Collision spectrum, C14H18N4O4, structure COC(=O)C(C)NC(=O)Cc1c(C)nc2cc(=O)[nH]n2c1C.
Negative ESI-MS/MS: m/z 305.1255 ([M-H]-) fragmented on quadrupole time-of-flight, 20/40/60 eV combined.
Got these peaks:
121.0778; I=7 / 148.0891; I=9 C8H10N3- / 162.0676; I=4 C8H8N3O- / 176.0842; I=51 C9H10N3O- / 177.0665; I=3 / 245.1050; I=7 C12H13N4O2- / 273.1001; I=61 C13H13N4O3- / 305.1263; I=100 C14H17N4O4-
Collision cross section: 171.6
